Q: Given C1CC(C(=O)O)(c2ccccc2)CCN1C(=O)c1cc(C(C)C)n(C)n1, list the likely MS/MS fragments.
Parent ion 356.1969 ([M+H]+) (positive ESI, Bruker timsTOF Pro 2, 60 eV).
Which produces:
mz,intensity
81.0452,26
107.0612,21
108.0691,152
128.0630,21
136.0640,201
151.0874,999
